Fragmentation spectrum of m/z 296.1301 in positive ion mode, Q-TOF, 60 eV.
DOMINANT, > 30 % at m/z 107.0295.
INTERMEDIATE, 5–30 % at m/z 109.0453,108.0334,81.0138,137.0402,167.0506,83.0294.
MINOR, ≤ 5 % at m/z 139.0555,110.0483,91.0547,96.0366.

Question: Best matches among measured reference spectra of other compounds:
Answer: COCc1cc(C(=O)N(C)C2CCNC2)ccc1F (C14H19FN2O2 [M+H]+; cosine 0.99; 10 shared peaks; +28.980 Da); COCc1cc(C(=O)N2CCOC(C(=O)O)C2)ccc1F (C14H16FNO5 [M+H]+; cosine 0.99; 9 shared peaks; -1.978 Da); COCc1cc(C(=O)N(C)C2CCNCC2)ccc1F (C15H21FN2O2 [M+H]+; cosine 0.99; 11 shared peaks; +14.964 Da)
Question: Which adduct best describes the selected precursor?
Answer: [M+H]+
Question: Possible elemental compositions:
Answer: C8H18FN7O2S (+0.5 ppm), C15H18FNO4 (+2.8 ppm), C9H19FN5O3P (+6.3 ppm), C12H22FNO4S (-8.6 ppm); 26 CHNOPSFCl formulas within 10 ppm
Question: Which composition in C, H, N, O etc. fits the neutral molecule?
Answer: C15H18FNO4
Question: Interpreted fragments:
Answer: 167.0506 C9H8FO2+; 137.0402 C8H6FO+; 109.0453 C7H6F+; 107.0295 C7H4F+
Question: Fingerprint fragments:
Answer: 109.0453 = fluorobenzyl
Question: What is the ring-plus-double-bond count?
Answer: 7
Question: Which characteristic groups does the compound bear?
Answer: carboxylic acid; amide; methoxy; benzene ring; pyrrolidine; aryl fluoride
Question: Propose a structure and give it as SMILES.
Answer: COCc1cc(C(=O)N2CCC(C)(C(=O)O)C2)ccc1F
